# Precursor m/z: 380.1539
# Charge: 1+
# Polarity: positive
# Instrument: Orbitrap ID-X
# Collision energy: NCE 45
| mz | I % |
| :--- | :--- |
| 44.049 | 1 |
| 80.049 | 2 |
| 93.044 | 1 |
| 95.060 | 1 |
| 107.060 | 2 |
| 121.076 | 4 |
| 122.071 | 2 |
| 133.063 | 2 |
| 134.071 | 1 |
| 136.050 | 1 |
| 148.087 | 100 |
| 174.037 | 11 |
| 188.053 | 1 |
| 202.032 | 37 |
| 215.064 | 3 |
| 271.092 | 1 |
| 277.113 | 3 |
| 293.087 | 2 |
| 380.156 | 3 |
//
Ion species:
[M+H]+
State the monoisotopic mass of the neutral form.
379.1467
Identify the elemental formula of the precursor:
C20H22N5OS+
Propose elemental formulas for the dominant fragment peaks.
202.032 C11H8NOS+; 174.037 C10H8NS+; 148.087 C8H10N3+
Deduce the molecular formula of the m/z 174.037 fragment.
C10H8NS+
Determine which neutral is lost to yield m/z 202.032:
C9H14N4
Elemental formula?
C20H21N5OS
Total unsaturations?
13
Functional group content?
amide, aniline nitrogen, benzene ring, thiazole
Can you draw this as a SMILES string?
Cc1ccc(N2CC(N(C)C(=O)c3sc(-c4ccccc4)nc3C)C2)nn1
